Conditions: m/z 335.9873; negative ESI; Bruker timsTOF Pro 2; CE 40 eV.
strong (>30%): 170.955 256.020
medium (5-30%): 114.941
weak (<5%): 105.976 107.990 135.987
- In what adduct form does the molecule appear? [M-H]-
- Molecular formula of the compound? C12H13Cl2NO4S
- Compound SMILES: O=C(O)CN(C(=O)c1cc(Cl)sc1Cl)C1CCOCC1
